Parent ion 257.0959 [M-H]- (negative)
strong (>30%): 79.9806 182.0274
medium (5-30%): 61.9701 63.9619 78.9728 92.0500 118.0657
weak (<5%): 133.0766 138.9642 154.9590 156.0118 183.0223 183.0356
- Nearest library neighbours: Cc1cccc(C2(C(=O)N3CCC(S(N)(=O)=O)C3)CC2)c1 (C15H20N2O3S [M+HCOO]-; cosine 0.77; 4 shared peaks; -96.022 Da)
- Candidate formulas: C9H20F2N2S2 (-1.6 ppm), C11H18N2O3S (-2.5 ppm), C11H21ClF2S (+4.3 ppm); 14 CHNOPSFCl formulas within 5 ppm
- Formula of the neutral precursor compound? C11H18N2O3S
- Moieties: alcohol, secondary amine, sulfonamide, benzene ring
- Annotated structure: CC(O)CNC(C)c1cccc(S(N)(=O)=O)c1
- Which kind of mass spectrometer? Orbitrap ID-X
- Which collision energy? 60% (normalized)
